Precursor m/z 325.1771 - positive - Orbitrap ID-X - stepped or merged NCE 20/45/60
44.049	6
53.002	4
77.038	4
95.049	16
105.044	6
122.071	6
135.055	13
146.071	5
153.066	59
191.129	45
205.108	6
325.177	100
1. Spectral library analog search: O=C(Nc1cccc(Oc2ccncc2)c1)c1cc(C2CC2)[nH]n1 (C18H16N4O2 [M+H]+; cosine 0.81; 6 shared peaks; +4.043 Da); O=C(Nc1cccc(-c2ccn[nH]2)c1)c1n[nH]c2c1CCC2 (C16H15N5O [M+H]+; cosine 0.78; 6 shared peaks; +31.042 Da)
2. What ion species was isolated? [M+H]+
3. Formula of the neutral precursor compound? C17H20N6O
4. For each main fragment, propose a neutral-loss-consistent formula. 205.108 C10H13N4O+, 191.129 C10H15N4+, 135.055 C7H7N2O+, 122.071 C6H8N3+, 95.049 C6H7O+
5. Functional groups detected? amide; pyrrolidine; pyrazole; pyrimidine
6. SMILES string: O=C(c1cc(C2CC2)[nH]n1)N1CC2CN(c3ncccn3)CC2C1
